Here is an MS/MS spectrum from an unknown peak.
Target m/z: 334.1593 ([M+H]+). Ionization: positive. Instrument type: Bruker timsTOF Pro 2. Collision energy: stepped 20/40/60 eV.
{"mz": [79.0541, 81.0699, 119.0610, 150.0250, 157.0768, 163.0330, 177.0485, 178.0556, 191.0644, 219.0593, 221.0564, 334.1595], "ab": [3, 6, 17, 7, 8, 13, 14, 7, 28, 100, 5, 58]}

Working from [M+H]+: M = 334.1593 - 1.0073 = 333.1520 Da.
Only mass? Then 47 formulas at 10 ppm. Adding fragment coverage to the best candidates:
C8H25FN7O2PS +2.4 ppm, 90%
C17H23N3O2S +2.8 ppm, 94%
C16H25ClFNO3 +4.0 ppm, 85%
C10H20FN9OS +7.4 ppm, 93%
Fragment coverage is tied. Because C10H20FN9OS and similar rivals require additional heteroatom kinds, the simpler C17H23N3O2S is chosen (+2.8 ppm; RDBE 8).
Diagnostic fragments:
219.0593 C11H11N2OS+, loss of C6H13NO
191.0644 C10H11N2S+, loss of C7H13NO2
177.0485 C9H9N2S+, loss of C8H15NO2
163.0330 C8H7N2S+, loss of C9H17NO2
119.0610 C7H7N2+, loss of C10H17NO2S
Substructure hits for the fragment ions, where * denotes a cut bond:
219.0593 *C(=O)CSc1nc2ccccc2n1CC
191.0644 *CSc1nc2ccccc2n1CC
177.0485 *Sc1nc2ccccc2n1CC
119.0610 *c1nc2ccccc2n1*
The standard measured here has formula C17H23N3O2S and structure CCn1c(SCC(=O)NC2CCC(O)CC2)nc2ccccc21.
